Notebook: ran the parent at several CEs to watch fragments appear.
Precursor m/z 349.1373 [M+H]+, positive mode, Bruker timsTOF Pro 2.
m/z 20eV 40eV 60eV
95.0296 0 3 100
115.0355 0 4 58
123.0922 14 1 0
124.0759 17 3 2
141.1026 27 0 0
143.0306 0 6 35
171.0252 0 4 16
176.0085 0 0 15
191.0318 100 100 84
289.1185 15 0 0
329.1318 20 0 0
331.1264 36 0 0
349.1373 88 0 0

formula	C15H19F3N2O4
smiles	CCc1occ(C(F)(F)F)c1C(=O)N1CC(O)C(CC(=O)NC)C1
